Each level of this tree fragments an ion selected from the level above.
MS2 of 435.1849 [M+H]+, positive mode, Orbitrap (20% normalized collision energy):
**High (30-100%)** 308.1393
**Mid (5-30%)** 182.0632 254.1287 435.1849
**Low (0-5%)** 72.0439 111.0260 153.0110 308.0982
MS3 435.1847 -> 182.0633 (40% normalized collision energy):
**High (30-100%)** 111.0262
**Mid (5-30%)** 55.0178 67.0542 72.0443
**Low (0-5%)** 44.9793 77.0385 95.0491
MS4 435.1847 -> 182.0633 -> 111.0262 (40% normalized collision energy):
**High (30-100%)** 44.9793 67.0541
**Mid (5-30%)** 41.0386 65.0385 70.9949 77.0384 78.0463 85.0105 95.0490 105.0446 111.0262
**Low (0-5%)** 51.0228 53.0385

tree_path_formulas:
C24H27N4O2S+ -(C15H15N3O)-> C9H12NOS+ -(C3H5NO)-> C6H7S+
{"formula": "C24H26N4O2S", "smiles": "CC(C)c1ccc(-c2cc3c(=O)n(CCC(=O)NCCc4cccs4)ccn3n2)cc1"}
